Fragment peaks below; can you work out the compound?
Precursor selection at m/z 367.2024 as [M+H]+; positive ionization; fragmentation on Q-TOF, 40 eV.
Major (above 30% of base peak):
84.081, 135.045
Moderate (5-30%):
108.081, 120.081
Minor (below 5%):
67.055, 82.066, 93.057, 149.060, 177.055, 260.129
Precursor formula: C22H27N2O3+. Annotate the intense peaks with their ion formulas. 135.045 C8H7O2+, 108.081 C7H10N+, 84.081 C5H10N+. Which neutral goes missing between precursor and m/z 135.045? C14H20N2O. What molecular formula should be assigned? C22H26N2O3. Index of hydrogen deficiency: 11. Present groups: amide; aniline nitrogen; benzene ring; piperidine. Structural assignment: CN(c1ccccc1)C1CCN(C(=O)CCc2ccc3c(c2)OCO3)CC1.
